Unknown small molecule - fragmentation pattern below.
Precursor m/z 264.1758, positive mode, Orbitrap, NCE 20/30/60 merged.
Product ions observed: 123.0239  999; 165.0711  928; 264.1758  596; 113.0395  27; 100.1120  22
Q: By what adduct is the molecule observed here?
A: [M+H]+
Q: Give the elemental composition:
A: C16H22FNO
Q: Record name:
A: Melperone
Q: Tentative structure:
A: CC1CCN(CCCC(=O)c2ccc(F)cc2)CC1
